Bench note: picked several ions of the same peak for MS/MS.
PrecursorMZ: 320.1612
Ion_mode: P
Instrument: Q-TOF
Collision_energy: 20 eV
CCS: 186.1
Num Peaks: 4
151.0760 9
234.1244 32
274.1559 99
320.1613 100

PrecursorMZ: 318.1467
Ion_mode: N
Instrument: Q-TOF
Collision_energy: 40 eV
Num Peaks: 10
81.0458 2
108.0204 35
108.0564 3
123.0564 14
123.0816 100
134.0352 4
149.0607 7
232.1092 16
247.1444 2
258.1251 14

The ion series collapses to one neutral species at 319.1539 from 320.1612 as [M+H]+; 319.1540 from 318.1467 as [M-H]-.
- Write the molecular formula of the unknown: C16H21N3O4
- Peak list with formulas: from the [M+H]+ precursor, 274.1559 C15H20N3O2+, 234.1244 C12H16N3O2+, 151.0760 C9H11O2+
- Please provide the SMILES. CCc1cc(C(=O)Nc2cnn(C(C)(C)C(=O)O)c2)oc1CC
- What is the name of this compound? 2-[4-(4,5-diethylfuran-2-amido)-1H-pyrazol-1-yl]-2-methylpropanoic acid
